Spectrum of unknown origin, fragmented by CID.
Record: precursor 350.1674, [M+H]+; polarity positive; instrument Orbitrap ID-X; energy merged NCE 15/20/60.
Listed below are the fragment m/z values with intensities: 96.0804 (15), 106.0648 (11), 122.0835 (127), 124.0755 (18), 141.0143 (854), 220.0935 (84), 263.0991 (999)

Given [M+H]+, one obtains M = 350.1674 - 1.0073 = 349.1601 Da.
25 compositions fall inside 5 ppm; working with C18H21F2N3O2 (-0.2 ppm; RDBE 9).
Sub-formulas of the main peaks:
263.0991 C14H13F2N2O+, loss of morpholine (C4H9NO)
141.0143 C7H3F2O+, loss of C11H19N3O
122.0835 C7H10N2+, loss of C11H12F2NO2
These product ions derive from Cn1cccc1C(CNC(=O)c1c(F)cccc1F)N1CCOCC1, molecular formula C18H21F2N3O2.
